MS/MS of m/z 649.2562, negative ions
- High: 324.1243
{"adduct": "[2M-H]-", "formula": "C19H19NO4", "fragments": "324.1243 C19H18NO4-", "instrument": "Bruker timsTOF Pro 2", "collision_energy": "20 eV", "ccs": "250.5"}
